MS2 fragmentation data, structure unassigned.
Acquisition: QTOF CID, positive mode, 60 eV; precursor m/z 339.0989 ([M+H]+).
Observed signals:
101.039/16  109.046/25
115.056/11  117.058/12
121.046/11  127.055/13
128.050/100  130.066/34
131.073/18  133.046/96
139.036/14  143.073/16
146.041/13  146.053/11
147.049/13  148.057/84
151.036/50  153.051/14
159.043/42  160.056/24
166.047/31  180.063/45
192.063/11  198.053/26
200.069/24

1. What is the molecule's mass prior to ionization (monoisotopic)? 338.0912
2. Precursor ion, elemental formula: C13H18F3N2O3S+
3. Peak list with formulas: 198.053 C10H7F3N+, 159.043 C8H6F3+, 130.066 C9H8N+
4. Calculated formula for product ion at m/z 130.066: C9H8N+
5. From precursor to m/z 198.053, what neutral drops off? C3H11NO3S
6. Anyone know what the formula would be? C13H17F3N2O3S
7. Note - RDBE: 5
8. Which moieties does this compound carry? sulfonamide; benzene ring; morpholine; trifluoromethyl
9. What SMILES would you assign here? CN(C)S(=O)(=O)N1CCOC(c2ccccc2C(F)(F)F)C1
10. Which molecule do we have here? N,N-dimethyl-2-[2-(trifluoromethyl)phenyl]morpholine-4-sulfonamide
